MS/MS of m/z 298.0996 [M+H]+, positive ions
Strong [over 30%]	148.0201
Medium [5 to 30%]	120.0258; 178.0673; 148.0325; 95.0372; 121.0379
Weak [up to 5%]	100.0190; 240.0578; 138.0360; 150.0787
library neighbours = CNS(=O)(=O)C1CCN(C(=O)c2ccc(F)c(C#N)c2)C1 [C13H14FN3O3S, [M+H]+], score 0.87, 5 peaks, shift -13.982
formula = C16H12FN3O2
fragments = 240.0578 C13H7FN3O+; 178.0673 C10H9FNO+; 148.0201 C8H3FNO+; 121.0379 C6H5N2O+; 120.0258 C7H3FN+
rdbe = 12
smiles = c1ccc2c(n1)OC(C)CN2C(=O)c1cccc(F)c1C#N
instrument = Bruker timsTOF Pro 2
collision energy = 40 eV
ccs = 161.8
